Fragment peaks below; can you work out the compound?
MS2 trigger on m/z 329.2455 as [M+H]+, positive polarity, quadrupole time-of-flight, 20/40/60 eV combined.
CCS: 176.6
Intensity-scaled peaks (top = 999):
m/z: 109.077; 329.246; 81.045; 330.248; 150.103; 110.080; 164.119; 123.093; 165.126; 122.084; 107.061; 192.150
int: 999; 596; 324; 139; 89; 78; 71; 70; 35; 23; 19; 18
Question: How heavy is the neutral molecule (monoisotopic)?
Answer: 328.2375
Question: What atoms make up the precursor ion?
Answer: C18H29N6+
Question: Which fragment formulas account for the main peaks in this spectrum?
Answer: 150.103 C8H12N3+, 109.077 C6H9N2+, 81.045 C4H5N2+
Question: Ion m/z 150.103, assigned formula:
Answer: C8H12N3+
Question: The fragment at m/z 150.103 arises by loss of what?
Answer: C10H17N3
Question: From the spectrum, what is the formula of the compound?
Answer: C18H28N6
Question: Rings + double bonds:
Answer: 8
Question: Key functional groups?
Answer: tertiary amine; aniline nitrogen; pyrazole; pyrimidine
Question: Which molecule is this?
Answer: 1-[(1-ethyl-1H-pyrazol-4-yl)methyl]-4-[2-(propan-2-yl)pyrimidin-4-yl]-1,4-diazepane
Question: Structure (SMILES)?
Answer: CCn1cc(CN2CCCN(c3ccnc(C(C)C)n3)CC2)cn1
